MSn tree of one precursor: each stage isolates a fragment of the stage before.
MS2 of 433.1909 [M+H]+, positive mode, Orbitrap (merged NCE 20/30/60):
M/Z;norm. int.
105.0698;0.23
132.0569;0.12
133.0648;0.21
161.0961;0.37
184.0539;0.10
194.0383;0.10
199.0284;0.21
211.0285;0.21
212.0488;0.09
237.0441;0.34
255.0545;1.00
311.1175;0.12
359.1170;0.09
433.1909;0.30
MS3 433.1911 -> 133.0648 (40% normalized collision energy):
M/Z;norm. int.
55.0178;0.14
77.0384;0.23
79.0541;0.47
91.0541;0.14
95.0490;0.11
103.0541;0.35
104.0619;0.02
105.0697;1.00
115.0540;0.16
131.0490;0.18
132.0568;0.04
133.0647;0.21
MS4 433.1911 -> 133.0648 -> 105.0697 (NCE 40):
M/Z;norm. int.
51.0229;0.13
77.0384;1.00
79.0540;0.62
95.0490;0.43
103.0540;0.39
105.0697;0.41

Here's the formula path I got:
C21H29N4O4S+ -(C12H20N4O3S)-> C9H9O+ -(CO)-> C8H9+
{"formula": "C21H28N4O4S", "smiles": "CCc1ccc(OCC(O)Cn2c(SC(C)CC)nc3c2c(=O)[nH]c(=O)n3C)cc1"}
